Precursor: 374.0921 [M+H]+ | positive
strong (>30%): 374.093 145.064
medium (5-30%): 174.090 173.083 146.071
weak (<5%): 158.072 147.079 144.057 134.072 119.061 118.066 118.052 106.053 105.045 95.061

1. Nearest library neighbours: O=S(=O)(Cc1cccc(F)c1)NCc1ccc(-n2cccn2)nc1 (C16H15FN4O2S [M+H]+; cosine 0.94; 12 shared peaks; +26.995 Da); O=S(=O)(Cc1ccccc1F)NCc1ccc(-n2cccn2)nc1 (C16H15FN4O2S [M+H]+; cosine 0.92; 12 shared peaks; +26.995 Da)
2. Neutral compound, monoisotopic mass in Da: 373.0845
3. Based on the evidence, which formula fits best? C16H15N5O4S
4. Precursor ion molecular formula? C16H16N5O4S+
5. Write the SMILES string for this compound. O=[N+]([O-])c1ccc(CS(=O)(=O)NCc2ccc(-n3cccn3)nc2)cc1
6. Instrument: Bruker timsTOF Pro 2
7. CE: stepped 20/40/60 eV
8. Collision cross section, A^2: 173.2
